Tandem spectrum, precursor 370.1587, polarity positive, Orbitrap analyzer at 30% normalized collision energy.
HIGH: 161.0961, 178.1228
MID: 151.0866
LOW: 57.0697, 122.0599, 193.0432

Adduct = [M+H]+
Formula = C20H23N3O2S
Fragments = 193.0432 C9H9N2OS+, 178.1228 C11H16NO+, 161.0961 C11H13O+, 151.0866 C8H11N2O+, 57.0697 C4H9+
Name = Tenovin-1
Smiles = CC(=O)Nc1ccc(NC(=S)NC(=O)c2ccc(C(C)(C)C)cc2)cc1
